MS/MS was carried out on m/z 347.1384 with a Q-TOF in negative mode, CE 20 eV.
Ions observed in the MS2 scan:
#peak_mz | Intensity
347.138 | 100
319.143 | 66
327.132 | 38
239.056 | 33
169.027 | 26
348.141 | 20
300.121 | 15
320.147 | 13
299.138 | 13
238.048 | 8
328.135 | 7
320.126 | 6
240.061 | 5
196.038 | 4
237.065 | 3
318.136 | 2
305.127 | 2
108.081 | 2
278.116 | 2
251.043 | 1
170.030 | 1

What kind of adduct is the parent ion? [M-H]-
Mass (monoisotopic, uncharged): 348.1449
Composition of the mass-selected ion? C19H18F3N2O-
MS2 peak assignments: 327.132 C19H17F2N2O-, 319.143 C18H18F3N2-, 239.056 C12H8F3NO-
Determine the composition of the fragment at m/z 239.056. C12H8F3NO-
What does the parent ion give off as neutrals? FH (hydrogen fluoride) to 327.132, CO (carbon monoxide) to 319.143
Neutral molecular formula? C19H19F3N2O
Index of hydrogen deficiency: 10
Functional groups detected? amide; nitrile; benzene ring; trifluoromethyl; alkyne
Proposed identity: 2-(1-cyanocyclohexyl)-N-{3-[4-(trifluoromethyl)phenyl]prop-2-yn-1-yl}acetamide
Write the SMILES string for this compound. N#CC1(CC(=O)NCC#Cc2ccc(C(F)(F)F)cc2)CCCCC1
